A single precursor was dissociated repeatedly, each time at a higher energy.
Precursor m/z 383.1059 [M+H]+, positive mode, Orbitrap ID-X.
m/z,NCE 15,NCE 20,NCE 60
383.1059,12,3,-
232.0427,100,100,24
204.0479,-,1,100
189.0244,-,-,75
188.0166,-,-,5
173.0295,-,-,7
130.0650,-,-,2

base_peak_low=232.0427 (C12H10NO2S+); base_peak_high=204.0479 (C11H10NOS+)
Top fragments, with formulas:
232.0427 C12H10NO2S+, 204.0479 C11H10NOS+, 189.0244 C10H7NOS+
Suggest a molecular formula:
C20H18N2O4S
Structural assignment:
COc1cccc2c(SCC(=O)Nc3ccc4c(c3)OCCO4)nccc12
